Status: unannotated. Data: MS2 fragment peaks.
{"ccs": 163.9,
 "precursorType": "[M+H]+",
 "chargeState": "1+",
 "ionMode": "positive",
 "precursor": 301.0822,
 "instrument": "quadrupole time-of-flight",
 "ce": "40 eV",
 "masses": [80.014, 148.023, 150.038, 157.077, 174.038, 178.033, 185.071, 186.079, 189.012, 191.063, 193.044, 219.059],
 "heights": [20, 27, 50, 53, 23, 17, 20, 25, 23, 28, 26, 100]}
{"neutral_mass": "300.0744", "fragments": "219.059 C11H11N2OS+; 191.063 C10H11N2S+", "formula": "C13H14F2N2O2S", "smiles": "c1(-c2ccc(C)s2)ccc(=O)n(CCOCC(F)F)n1"}
